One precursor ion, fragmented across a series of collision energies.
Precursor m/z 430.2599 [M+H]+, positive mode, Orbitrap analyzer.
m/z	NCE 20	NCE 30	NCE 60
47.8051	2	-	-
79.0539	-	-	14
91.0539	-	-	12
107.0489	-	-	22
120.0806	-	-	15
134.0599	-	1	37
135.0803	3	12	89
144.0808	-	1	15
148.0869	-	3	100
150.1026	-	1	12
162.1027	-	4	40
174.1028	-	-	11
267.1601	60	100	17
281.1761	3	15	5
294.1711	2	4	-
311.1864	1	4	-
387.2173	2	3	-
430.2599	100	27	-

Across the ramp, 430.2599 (C26H32N5O+) is the base peak at the low end and 148.0869 (C8H10N3+) at the high end.
Q: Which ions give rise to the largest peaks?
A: 281.1761 C17H21N4+; 267.1601 C16H19N4+; 174.1028 C10H12N3+; 162.1027 C9H12N3+; 150.1026 C8H12N3+; 148.0869 C8H10N3+; 144.0808 C10H10N+; 135.0803 C9H11O+
Q: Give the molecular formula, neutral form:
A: C26H31N5O
Q: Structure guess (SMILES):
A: CCOc1cccc(CN2CCc3nc(N4CCN(c5ccccc5)CC4)ncc3C2)c1
Q: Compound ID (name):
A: 1-{6-[(3-ETHOXYPHENYL)METHYL]-5H,6H,7H,8H-PYRIDO[4,3-D]PYRIMIDIN-2-YL}-4-PHENYLPIPERAZINE
